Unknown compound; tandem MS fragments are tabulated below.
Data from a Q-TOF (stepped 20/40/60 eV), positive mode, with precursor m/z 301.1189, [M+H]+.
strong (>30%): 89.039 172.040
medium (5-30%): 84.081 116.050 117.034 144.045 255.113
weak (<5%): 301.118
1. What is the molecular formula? C16H16N2O4
2. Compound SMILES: O=C(O)C1CCCCN1C(=O)c1cccc(-c2cnco2)c1
